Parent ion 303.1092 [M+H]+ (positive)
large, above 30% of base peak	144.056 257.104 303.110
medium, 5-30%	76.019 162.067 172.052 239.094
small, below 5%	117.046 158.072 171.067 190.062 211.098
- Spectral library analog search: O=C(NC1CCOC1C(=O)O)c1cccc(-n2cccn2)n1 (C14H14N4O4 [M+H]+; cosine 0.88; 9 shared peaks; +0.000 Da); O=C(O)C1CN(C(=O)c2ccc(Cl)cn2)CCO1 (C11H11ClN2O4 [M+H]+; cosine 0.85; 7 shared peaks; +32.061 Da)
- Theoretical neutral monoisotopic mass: 302.1015
- Candidate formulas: C14H14N4O4 (+1.4 ppm), C12H22ClF2O2P (+1.7 ppm), C9H15ClN8O2 (+4.2 ppm); 46 CHNOPSFCl formulas within 10 ppm
- Which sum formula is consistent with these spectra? C14H14N4O4
- Proposed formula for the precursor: C14H15N4O4+
- Major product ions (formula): 257.104 C13H13N4O2+; 239.094 C13H11N4O+; 172.052 C9H6N3O+; 171.067 C9H7N4+; 144.056 C8H6N3+; 117.046 C7H5N2+; 76.019 C5H2N+
- Neutral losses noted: CH2O2 (formic acid (or H2O + CO)) to 257.104
- Annotated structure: O=C(NC1CCOC1C(=O)O)c1cc(-n2cccn2)ccn1
- MS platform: Bruker timsTOF Pro 2
- Which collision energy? 20/40/60 eV combined
- CCS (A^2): 167.1
